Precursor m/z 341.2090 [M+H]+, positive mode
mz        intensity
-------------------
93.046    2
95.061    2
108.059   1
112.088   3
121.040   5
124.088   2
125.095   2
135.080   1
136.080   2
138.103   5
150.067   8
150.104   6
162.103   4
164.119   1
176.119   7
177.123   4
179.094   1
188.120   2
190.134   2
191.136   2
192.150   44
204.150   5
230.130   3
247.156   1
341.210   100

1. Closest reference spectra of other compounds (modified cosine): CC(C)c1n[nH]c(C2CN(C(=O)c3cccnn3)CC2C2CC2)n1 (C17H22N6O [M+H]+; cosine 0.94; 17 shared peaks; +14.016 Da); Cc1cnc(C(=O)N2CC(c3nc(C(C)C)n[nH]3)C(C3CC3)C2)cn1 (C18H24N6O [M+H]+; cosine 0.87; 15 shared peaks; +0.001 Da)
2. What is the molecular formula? C18H24N6O
3. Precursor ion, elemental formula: C18H25N6O+
4. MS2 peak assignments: 192.150 C11H18N3+; 176.119 C10H14N3+; 150.067 C7H8N3O+
5. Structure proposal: Cc1ccc(C(=O)N2CC(c3nc(C(C)C)n[nH]3)C(C3CC3)C2)nn1
6. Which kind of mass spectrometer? Bruker timsTOF Pro 2
7. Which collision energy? stepped 20/40/60 eV
8. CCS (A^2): 182.0
